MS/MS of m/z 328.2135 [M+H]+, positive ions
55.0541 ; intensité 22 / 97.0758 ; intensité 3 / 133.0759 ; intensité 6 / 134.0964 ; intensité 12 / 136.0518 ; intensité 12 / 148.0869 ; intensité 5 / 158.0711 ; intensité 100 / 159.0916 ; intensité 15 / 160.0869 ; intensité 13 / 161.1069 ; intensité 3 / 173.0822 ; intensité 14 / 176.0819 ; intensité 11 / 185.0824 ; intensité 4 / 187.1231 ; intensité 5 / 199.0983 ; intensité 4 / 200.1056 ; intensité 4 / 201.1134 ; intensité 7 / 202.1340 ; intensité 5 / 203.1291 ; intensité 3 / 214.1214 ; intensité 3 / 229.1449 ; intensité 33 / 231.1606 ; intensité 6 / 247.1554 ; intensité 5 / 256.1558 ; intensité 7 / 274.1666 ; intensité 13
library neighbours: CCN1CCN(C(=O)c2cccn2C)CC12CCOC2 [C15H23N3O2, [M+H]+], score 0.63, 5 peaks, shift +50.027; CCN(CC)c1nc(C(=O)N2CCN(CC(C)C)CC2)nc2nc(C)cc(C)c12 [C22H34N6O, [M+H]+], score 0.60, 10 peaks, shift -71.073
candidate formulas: C10H27ClFN9 (+0.1 ppm), C18H25N5O (+1.0 ppm), C17H30ClN3O (-4.6 ppm), C13H25F4N5 (+4.9 ppm); 9 CHNOPSFCl formulas within 5 ppm
formula: C18H25N5O
smiles: CCN(CC)c1nc(C(=O)NCC2CC2)nc2nc(C)cc(C)c12
name: N-(CYCLOPROPYLMETHYL)-4-(DIETHYLAMINO)-5,7-DIMETHYLPYRIDO[2,3-D]PYRIMIDINE-2-CARBOXAMIDE
instrument: Orbitrap ID-X
collision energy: 60% (normalized)
